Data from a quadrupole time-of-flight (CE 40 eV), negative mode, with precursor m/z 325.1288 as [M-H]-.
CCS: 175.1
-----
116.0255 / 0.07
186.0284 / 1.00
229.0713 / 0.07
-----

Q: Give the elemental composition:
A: C15H17F3N4O
Q: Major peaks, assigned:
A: 229.0713 C9H8F3N4-, 186.0284 C7H3F3N3-, 116.0255 C6H2N3-
Q: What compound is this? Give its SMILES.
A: N#Cc1ccc(C(F)(F)F)nc1NCCNC(=O)C1CCCC1
